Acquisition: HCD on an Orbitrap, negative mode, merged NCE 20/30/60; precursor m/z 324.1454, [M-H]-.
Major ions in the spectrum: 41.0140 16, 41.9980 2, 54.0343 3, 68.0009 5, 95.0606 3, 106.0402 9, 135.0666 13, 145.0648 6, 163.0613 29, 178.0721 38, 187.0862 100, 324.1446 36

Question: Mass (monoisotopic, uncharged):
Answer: 325.1539
Question: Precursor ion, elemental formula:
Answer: C17H18N5O2-
Question: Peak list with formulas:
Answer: 178.0721 C7H8N5O-; 163.0613 C7H7N4O-; 135.0666 C6H7N4-; 68.0009 C2N2O-; 41.0140 CHN2-
Question: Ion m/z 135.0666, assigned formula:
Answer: C6H7N4-
Question: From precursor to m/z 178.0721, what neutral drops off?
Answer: C10H10O
Question: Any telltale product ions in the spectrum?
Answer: 41.9980 = cyanate
Question: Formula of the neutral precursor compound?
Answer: C17H19N5O2
Question: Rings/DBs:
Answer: 11
Question: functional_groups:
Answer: amide; benzene ring; pyrazole
Question: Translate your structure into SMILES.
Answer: Cc1cc(-c2nnc(NC(=O)Cc3ccc(C)c(C)c3)o2)n(C)n1
